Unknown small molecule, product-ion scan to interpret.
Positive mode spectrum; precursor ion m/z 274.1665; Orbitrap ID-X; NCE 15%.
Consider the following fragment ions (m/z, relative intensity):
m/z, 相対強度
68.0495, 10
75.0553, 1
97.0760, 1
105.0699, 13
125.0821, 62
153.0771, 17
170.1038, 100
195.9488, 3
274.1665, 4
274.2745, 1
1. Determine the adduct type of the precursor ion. [M+H]+
2. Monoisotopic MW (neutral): 273.1590
3. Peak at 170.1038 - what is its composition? C6H12N5O+
4. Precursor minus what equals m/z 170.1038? C8H8
5. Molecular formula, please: C14H19N5O
6. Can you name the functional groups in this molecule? amide; tertiary amine; benzene ring
7. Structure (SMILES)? CC(c1ccccc1)N(CC(N)=O)Cc1cn(C)nn1
